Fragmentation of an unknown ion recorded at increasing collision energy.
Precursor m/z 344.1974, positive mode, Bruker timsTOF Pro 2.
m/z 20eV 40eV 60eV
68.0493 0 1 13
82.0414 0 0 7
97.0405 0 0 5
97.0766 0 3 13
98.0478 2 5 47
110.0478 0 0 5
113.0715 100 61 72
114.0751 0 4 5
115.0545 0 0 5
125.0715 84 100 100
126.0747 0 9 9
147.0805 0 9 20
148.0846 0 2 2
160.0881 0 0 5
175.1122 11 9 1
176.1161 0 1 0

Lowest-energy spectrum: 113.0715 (C5H9N2O+) on top. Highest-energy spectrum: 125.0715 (C6H9N2O+) on top.
1. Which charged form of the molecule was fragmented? [M+H]+
2. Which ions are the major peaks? 175.1122 C12H15O+; 147.0805 C10H11O+; 125.0715 C6H9N2O+; 113.0715 C5H9N2O+; 98.0478 C4H6N2O+; 97.0766 C5H9N2+; 68.0493 C4H6N+
3. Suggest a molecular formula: C19H25N3O3
4. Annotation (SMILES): COc1cc(C2(C(=O)NCc3cn(C)nc3OC)CCC2)ccc1C
